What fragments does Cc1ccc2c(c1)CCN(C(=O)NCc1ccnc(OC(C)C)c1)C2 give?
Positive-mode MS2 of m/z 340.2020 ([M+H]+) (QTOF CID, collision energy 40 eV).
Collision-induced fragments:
**S, above 30% of base peak** 119.086, 148.113, 151.051, 156.081, 174.092
**M, 5-30%** 91.055, 131.086, 133.040
CCS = 186.2
